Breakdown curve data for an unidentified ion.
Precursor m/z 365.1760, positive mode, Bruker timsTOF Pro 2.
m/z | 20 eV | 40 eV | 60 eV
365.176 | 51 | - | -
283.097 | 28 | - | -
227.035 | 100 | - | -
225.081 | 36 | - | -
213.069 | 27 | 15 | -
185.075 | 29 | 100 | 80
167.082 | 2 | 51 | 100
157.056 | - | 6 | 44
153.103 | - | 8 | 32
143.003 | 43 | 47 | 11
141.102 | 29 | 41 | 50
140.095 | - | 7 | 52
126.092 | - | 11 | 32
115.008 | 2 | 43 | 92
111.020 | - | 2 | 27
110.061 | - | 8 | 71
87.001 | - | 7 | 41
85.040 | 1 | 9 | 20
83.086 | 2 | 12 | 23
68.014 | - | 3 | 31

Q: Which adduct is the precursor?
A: [M+H]+
Q: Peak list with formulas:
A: 283.097 C10H15N6O2S+; 225.081 C9H13N4OS+; 213.069 C9H13N2O2S+; 185.075 C8H13N2OS+; 167.082 C8H11N2O2+; 157.056 C5H9N4S+; 153.103 C8H13N2O+; 143.003 C3H3N4OS+
Q: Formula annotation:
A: C16H24N6O2S
Q: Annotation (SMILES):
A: CC(C)(C)c1cc(NC(=O)CSc2nnnn2C2CCCCC2)on1
